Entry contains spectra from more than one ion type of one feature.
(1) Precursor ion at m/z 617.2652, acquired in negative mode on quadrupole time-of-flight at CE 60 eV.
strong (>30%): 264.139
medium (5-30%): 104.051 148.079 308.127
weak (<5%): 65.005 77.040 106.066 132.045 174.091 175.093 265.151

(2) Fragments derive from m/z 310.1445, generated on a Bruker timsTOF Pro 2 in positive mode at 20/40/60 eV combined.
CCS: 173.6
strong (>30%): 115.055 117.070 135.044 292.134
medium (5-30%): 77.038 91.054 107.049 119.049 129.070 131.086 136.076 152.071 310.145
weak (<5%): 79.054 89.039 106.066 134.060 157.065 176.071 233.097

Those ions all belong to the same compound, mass 309.1362 from 617.2652 as [2M-H]-, 309.1372 from 310.1445 as [M+H]+.
Question: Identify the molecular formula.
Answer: C19H19NO3
Question: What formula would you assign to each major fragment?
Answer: from the [2M-H]- precursor, 308.127 C19H18NO3-; 264.139 C18H18NO-; 106.066 C7H8N-; 104.051 C7H6N-
Question: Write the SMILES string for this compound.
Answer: O=C(CC1CCc2ccccc21)NCc1cccc(C(=O)O)c1
